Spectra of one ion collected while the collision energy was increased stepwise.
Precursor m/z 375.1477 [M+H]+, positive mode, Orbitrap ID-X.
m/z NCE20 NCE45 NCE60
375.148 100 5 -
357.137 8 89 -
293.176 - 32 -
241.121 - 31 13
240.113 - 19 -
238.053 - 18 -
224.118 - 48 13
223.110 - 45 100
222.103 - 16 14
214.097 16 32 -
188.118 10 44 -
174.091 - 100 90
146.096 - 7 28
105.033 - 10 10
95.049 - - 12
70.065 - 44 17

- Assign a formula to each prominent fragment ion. 357.137 C18H21N4O2S+; 240.113 C14H14N3O+; 238.053 C11H12NO3S+; 224.118 C14H14N3+; 222.103 C14H12N3+; 214.097 C12H12N3O+; 105.033 C7H5O+; 70.065 C4H8N+
- What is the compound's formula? C18H22N4O3S
- In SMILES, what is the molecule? Cc1c(NC(=O)c2ccc(S(=O)(=O)N3CCCC3)cc2)n[nH]c1C1CC1
